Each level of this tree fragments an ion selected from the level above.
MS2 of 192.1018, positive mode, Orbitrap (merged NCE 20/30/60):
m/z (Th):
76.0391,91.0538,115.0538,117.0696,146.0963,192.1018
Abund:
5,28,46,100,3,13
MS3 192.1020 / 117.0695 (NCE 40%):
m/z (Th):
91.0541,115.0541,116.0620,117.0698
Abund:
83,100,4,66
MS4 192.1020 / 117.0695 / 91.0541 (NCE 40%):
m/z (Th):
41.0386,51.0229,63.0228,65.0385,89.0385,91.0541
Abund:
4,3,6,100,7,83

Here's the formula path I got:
C11H14NO2+, minus C2H5NO2 gives C9H9+, minus C2H2 gives C7H7+
adduct: [M+H]+
formula: C11H13NO2
smiles: c12ccccc1CC(NCC(=O)O)C2
